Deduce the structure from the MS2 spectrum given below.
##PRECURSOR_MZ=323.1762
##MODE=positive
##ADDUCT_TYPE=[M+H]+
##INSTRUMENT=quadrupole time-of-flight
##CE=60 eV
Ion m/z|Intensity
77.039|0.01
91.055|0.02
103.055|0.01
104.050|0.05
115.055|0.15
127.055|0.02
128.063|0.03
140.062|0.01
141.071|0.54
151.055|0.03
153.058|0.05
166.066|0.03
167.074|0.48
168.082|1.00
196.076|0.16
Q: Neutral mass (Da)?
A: 322.1681
Q: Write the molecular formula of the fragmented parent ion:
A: C20H23N2O2+
Q: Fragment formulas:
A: 196.076 C13H10NO+; 168.082 C12H10N+; 167.074 C12H9N+
Q: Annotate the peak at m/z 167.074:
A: C12H9N+
Q: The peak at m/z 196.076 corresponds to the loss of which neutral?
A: C7H13NO
Q: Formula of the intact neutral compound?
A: C20H22N2O2
Q: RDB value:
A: 11
Q: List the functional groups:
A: amide, alcohol, benzene ring, pyridine, piperidine, pyrrolidine
Q: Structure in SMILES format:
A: Cc1nc(-c2ccccc2)ccc1C(=O)N1C2CCC1CC(O)C2
Q: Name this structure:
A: 8-(2-methyl-6-phenylpyridine-3-carbonyl)-8-azabicyclo[3.2.1]octan-3-ol
